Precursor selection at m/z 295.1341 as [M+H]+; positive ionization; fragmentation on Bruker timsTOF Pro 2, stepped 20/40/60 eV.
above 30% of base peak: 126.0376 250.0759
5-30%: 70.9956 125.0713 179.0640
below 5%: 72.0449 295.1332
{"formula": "C12H18N6OS", "neutral_losses": "C2H7N (dimethylamine or ethylamine) to 250.0759", "groups": "urea; thiazole", "smiles": "CCc1nc(Cn2cc(CNC(=O)N(C)C)nn2)cs1", "name": "1-({1-[(2-ethyl-1,3-thiazol-4-yl)methyl]-1H-1,2,3-triazol-4-yl}methyl)-3,3-dimethylurea"}
